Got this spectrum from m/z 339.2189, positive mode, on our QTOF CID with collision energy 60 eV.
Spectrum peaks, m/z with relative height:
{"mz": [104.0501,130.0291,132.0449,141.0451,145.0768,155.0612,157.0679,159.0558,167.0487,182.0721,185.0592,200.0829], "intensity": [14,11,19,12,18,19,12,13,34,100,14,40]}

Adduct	[M+H]+
Formula	C20H26N4O
Name	N-(1-methyl-3-phenyl-1H-pyrazol-4-yl)-2-azaspiro[4.5]decane-2-carboxamide
Smiles	Cn1cc(NC(=O)N2CCC3(CCCCC3)C2)c(-c2ccccc2)n1
